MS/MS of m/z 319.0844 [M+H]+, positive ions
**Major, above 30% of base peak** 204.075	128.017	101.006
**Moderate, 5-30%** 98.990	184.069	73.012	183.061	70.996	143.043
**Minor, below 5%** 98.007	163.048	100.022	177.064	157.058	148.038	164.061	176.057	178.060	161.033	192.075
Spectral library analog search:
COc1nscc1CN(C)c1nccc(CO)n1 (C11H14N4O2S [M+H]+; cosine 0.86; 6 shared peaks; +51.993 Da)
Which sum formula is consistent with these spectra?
C12H13F3N4OS
State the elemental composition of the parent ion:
C12H14F3N4OS+
Which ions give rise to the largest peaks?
204.075 C8H9F3N3+, 184.069 C8H8F2N3+, 163.048 C6H6F3N2+, 128.017 C5H6NOS+, 98.990 C4H3OS+
Best-matching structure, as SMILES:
COc1nscc1CN(C)c1nc(C)cc(C(F)(F)F)n1
Common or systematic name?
N-[(3-methoxy-1,2-thiazol-4-yl)methyl]-N,4-dimethyl-6-(trifluoromethyl)pyrimidin-2-amine
MS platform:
Bruker timsTOF Pro 2
Which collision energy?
40 eV
